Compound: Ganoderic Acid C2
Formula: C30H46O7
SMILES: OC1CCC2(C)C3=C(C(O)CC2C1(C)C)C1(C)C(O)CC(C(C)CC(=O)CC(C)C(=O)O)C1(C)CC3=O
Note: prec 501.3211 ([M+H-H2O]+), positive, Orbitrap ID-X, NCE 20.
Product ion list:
medium (5-30%): 215.143 235.133 353.209 389.233 465.299
tall (above 30% of base peak): 371.221 483.310 501.320
